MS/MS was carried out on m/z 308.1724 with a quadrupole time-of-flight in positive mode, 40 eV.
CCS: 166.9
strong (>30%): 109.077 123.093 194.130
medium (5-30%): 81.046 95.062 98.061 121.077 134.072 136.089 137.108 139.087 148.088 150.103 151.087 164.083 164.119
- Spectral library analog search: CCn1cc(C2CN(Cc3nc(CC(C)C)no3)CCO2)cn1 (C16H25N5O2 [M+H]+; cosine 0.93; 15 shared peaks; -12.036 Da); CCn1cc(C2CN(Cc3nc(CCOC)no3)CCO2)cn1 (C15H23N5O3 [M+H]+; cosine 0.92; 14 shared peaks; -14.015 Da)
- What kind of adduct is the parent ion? [M+H]+
- Monoisotopic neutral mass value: 307.1644
- Candidate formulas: C14H21N5O3 (+2.2 ppm), C12H23F2N5S (+2.9 ppm), C9H22ClN9O (+5.0 ppm), C11H25N5O3S (-8.7 ppm); 14 CHNOPSFCl formulas within 10 ppm
- What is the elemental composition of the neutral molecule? C14H21N5O3
- Top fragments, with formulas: 194.130 C10H16N3O+, 150.103 C8H12N3+, 148.088 C8H10N3+, 123.093 C7H11N2+, 121.077 C7H9N2+, 109.077 C6H9N2+, 95.062 C5H7N2+, 81.046 C4H5N2+
- Putative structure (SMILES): CCn1cc(C2CN(Cc3nc(COC)no3)CCO2)cn1
- State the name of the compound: 2-(1-ethyl-1H-pyrazol-4-yl)-4-{[3-(methoxymethyl)-1,2,4-oxadiazol-5-yl]methyl}morpholine
